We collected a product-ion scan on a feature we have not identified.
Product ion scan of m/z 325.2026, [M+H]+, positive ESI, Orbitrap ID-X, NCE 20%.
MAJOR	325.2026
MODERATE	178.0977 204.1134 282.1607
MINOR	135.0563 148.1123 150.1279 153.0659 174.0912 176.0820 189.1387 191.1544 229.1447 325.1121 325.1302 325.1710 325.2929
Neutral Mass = 324.1950
Fragments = 282.1607 C17H20N3O+; 204.1134 C11H14N3O+; 178.0977 C9H12N3O+; 176.0820 C9H10N3O+
Formula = C19H24N4O
Rdbe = 10
Groups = amide; aniline nitrogen; benzene ring; piperazine; pyrazole
Smiles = Cc1cccc(N2CCN(C(=O)c3cc(C4CC4)[nH]n3)CC2)c1C
Name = 1-(3-CYCLOPROPYL-1H-PYRAZOLE-5-CARBONYL)-4-(2,3-DIMETHYLPHENYL)PIPERAZINE
